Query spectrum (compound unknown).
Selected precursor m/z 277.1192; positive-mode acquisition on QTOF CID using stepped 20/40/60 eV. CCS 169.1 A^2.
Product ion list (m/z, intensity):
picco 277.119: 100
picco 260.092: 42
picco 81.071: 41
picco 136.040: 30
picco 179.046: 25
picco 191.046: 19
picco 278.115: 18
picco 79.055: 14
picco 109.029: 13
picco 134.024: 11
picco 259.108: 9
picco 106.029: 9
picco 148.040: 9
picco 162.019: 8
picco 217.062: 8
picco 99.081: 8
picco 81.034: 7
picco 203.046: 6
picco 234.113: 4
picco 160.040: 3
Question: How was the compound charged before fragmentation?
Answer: [M+H]+
Question: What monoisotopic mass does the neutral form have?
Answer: 276.1110
Question: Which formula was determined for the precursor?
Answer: C14H17N2O4+
Question: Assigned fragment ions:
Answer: 260.092 C14H14NO4+, 191.046 C9H7N2O3+, 179.046 C8H7N2O3+, 136.040 C7H6NO2+, 81.071 C6H9+
Question: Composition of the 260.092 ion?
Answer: C14H14NO4+
Question: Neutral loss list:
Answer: H3N (ammonia) to 260.092
Question: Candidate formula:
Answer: C14H16N2O4
Question: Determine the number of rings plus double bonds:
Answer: 8
Question: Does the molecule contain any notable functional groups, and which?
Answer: amide, benzene ring
Question: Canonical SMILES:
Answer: C(N)(=O)c1nc2cc(OCC3CCCOC3)ccc2o1
